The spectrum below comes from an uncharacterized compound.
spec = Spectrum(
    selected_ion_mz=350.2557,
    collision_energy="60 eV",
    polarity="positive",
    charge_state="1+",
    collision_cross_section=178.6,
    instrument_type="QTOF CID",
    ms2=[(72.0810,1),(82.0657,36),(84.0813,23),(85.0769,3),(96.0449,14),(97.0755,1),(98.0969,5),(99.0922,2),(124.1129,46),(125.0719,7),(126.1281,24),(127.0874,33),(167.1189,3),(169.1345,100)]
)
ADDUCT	[M+H]+
NEUTRAL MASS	349.2478
FRAGMENTS	169.1345 C9H17N2O+, 124.1129 C8H14N+, 82.0657 C5H8N+
FORMULA	C18H31N5O2
RDBE	6
GROUPS	tertiary amine; urea; piperazine; pyrrolidine
SMILES	CCCN1CCC(CNC(=O)N2CCN(Cc3cc(C)no3)CC2)C1
NAME	4-[(3-methyl-1,2-oxazol-5-yl)methyl]-N-[(1-propylpyrrolidin-3-yl)methyl]piperazine-1-carboxamide
